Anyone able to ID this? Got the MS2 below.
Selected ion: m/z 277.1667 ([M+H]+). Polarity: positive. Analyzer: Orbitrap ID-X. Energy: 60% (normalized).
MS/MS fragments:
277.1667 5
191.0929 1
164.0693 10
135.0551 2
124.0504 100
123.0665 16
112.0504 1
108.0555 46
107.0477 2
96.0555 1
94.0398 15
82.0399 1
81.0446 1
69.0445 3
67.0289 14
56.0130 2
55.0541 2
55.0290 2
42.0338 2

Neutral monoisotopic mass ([M+H]+): 277.1667 - 1.0073 = 276.1594 Da
Within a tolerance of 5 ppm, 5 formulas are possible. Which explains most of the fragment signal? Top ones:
C11H21FN4O3 -1.3 ppm, 14%
C14H20N4O2 +2.9 ppm, 100%
C12H25N2O3P -3.1 ppm, 12%
Selected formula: C14H20N4O2 (error +2.9 ppm, RDBE 7).
Fragment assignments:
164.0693 C7H8N4O+, loss of C7H13O
123.0665 C5H7N4+, loss of C9H14O2
69.0445 C3H5N2+, loss of C11H16N2O2
67.0289 C3H3N2+, loss of C11H18N2O2
Fragment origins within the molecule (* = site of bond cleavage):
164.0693 *Cc1nc(-c2cncn2C)no1
69.0445 *c1cncn1*
67.0289 *c1cncn1*
Best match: CCC1CC(Cc2nc(-c3cncn3C)no2)CCO1 [C14H20N4O2]
